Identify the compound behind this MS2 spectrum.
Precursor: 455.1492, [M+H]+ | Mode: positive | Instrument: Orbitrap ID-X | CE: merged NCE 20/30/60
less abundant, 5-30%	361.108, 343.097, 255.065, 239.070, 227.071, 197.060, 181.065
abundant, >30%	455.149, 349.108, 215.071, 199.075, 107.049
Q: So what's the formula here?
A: C28H22O6
Q: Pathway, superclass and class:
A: Shikimates and Phenylpropanoids > Stilbenoids > Oligomeric stibenes
Q: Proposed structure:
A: Oc1ccc(C=Cc2cc(O)cc3c2C(c2cc(O)cc(O)c2)C(c2ccc(O)cc2)O3)cc1
Q: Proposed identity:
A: Epsilon-viniferin
Q: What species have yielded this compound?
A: Vitis vinifera, Gnetum parvifolium, Vitis heyneana and 40 more
